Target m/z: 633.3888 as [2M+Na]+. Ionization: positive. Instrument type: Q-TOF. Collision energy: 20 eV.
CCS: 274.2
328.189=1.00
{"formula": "C18H27NO3", "precursor_ion": "C36H54N2NaO6+"}
